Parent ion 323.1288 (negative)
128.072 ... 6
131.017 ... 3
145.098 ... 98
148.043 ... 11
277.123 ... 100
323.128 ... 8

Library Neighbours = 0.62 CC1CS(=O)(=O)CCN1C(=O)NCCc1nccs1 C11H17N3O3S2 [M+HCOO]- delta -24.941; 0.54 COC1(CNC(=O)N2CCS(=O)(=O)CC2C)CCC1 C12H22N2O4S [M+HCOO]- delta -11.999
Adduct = [M+HCOO]-
Candidate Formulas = C9H16F2N6O2 (+1.1 ppm), C11H22N2O4S (+2.0 ppm), C6H17F3N6O3 (-3.0 ppm), C14H18F4O (+4.4 ppm), C12H23FN2S2 (+6.9 ppm); 23 CHNOPSFCl formulas within 10 ppm
Formula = C11H22N2O4S
Fragments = 277.123 C11H21N2O4S-; 148.043 C5H10NO2S-; 145.098 C6H13N2O2-
Smiles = CC(C)C(CO)NC(=O)NC1CCCS(=O)(=O)C1
Instrument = Bruker timsTOF Pro 2
Collision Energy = 20 eV
Ccs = 176.2
